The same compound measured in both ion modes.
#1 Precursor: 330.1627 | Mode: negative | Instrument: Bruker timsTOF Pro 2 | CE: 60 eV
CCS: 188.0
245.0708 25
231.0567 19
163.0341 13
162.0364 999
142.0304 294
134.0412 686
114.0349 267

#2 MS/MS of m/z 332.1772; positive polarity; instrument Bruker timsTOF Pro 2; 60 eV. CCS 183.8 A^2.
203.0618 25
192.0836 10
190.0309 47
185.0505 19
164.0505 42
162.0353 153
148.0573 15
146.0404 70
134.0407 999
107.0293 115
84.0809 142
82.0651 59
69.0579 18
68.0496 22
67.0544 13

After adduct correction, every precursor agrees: 331.1700 from 330.1627 as [M-H]-, 331.1699 from 332.1772 as [M+H]+.
Which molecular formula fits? C18H22FN3O2
Peak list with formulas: from the [M+H]+ precursor, 162.0353 C9H5FNO+, 146.0404 C9H5FN+, 134.0407 C8H5FN+, 84.0809 C5H10N+, 82.0651 C5H8N+
Canonical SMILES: CC1CN(C(C)C)CC1NC(=O)c1cc(=O)[nH]c2cc(F)ccc12
